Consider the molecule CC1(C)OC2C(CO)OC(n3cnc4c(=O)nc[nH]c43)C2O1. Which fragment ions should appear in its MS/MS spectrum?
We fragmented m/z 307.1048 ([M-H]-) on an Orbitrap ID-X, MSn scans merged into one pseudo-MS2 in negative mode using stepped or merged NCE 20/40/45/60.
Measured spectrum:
SMALL, up to 5%: 80.0254 191.0573 201.0416 231.0523
MEDIUM, 5 to 30%: 65.0144 65.9985 92.0254 126.0309
LARGE, over 30%: 108.0204 135.0311 307.1049
